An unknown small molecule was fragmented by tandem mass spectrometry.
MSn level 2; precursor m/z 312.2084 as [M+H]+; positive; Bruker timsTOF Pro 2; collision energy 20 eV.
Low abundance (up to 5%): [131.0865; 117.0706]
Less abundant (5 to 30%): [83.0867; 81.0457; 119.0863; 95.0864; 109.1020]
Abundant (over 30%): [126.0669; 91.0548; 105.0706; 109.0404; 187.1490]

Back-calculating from [M+H]+, 312.2084 - 1.0073 yields a neutral mass of 311.2011 Da.
Searched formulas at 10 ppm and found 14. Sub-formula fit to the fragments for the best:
C16H26FN3O2 +0.7 ppm, 93%
C19H25N3O +4.4 ppm, 93%
C16H29N3OS -6.5 ppm, 93%
C12H22FN9 +9.3 ppm, 51%
Result: C19H25N3O (+4.4 ppm, RDBE 9). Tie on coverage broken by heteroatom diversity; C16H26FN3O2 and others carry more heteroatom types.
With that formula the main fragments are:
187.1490 C14H19+, loss of C5H7N3O
126.0669 C5H8N3O+, loss of C14H18
119.0863 C9H11+, loss of C10H15N3O
109.0404 C5H5N2O+, loss of C14H21N
105.0706 C8H9+, loss of C11H17N3O
95.0864 C7H11+, loss of C12H15N3O
91.0548 C7H7+, loss of C12H19N3O; benzyl/tropylium
83.0867 C6H11+, loss of C13H15N3O
81.0457 C4H5N2+, loss of C15H21NO
These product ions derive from O=C(Cc1ccn[nH]1)NC(CC1CCCCC1)c1ccccc1, molecular formula C19H25N3O.
